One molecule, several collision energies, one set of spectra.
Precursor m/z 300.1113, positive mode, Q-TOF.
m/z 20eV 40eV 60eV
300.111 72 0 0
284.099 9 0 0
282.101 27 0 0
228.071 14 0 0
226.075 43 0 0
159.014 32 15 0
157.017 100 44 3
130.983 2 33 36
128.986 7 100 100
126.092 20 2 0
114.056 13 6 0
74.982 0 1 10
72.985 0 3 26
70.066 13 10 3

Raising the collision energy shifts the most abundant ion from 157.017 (C6H6ClN2O+) to 128.986 (C4H2ClN2O+).
Q: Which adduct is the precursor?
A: [M+H]+
Q: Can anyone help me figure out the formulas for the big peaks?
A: 282.101 C13H17ClN3O2+, 226.075 C10H13ClN3O+, 157.017 C6H6ClN2O+, 128.986 C4H2ClN2O+, 126.092 C7H12NO+, 114.056 C5H8NO2+, 70.066 C4H8N+
Q: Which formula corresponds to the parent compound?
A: C13H18ClN3O3
Q: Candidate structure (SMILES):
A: CCn1ncc(Cl)c1C(=O)N(CC(C)C(=O)O)C1CC1
